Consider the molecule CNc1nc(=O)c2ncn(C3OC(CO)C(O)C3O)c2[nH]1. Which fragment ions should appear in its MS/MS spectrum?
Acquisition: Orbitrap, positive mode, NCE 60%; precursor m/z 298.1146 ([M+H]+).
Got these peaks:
strong (>30%): 166.0726 167.0565
medium (5-30%): 110.0348 128.0454 149.0458 153.0407
weak (<5%): 57.0446 123.0665
